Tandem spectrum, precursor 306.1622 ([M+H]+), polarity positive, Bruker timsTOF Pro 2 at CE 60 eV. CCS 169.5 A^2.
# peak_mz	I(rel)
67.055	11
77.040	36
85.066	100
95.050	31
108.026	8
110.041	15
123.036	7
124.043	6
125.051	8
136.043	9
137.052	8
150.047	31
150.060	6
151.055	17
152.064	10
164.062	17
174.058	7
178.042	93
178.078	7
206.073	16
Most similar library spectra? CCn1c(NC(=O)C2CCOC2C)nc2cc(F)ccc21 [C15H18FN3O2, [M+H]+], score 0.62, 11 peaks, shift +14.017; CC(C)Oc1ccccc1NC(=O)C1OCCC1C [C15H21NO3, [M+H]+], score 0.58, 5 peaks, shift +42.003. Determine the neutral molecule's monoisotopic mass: 305.1540. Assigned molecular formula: C16H20FN3O2. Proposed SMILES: CCn1c(NC(=O)C2(CCOC)CC2)nc2cc(F)ccc21. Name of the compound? N-(1-ethyl-5-fluoro-1H-1,3-benzodiazol-2-yl)-1-(2-methoxyethyl)cyclopropane-1-carboxamide.
